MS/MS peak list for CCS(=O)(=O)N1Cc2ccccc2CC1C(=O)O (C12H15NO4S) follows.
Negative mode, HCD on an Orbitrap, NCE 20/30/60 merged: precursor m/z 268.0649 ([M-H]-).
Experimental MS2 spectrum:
63.962 86
64.970 3
93.001 77
105.071 3
176.071 100
268.064 23
